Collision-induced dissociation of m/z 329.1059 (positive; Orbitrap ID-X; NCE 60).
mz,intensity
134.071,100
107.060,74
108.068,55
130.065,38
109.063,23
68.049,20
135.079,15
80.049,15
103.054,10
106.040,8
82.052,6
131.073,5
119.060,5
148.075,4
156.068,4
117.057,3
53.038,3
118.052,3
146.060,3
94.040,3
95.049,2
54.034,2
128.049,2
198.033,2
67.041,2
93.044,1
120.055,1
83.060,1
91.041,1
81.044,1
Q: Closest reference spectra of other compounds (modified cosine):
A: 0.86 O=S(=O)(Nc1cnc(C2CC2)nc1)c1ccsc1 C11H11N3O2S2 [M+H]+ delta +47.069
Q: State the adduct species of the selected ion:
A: [M+H]+
Q: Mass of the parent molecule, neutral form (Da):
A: 328.0994
Q: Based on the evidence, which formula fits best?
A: C16H16N4O2S
Q: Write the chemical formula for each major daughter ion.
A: 135.079 C7H9N3+, 134.071 C7H8N3+, 131.073 C9H9N+, 130.065 C9H8N+, 109.063 C5H7N3+, 108.068 C6H8N2+, 107.060 C6H7N2+, 106.040 C5H4N3+
Q: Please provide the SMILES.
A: c1(NS(=O)(=O)c2cccc3ccn(C)c23)cnc(C2CC2)nc1
